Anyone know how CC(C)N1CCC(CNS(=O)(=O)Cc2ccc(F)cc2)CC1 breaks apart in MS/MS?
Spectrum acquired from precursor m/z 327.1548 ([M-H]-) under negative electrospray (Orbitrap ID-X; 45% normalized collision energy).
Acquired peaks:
175.054	100
64.970	37
111.092	27
63.962	25
91.981	10
327.153	8
